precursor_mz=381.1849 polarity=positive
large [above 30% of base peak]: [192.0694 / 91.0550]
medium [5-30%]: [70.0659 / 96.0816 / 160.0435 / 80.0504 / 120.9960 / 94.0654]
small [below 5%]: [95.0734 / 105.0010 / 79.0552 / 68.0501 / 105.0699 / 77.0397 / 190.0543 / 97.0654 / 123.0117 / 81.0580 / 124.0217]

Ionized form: [M+H]+. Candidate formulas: C19H28N2O4S (+1.7 ppm), C22H25ClN4 (+2.2 ppm), C18H31F2O2PS (+6.8 ppm); 80 CHNOPSFCl formulas within 10 ppm. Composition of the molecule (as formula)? C19H28N2O4S. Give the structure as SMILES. C(CC)(CCc1ccccc1)NC(=O)N1CC2C(OC)CS(=O)(=O)C2C1. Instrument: Bruker timsTOF Pro 2. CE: 60 eV. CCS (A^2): 184.7.
